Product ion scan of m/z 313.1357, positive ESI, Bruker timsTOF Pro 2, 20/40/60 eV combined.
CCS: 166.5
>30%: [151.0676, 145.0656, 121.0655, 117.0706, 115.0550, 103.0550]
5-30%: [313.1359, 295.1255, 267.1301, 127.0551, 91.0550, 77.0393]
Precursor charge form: [M+H]+
Which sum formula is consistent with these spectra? C18H17FN2O2
Molecular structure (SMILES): Cc1ccc(-c2noc(CC(O)Cc3ccccc3)n2)c(F)c1
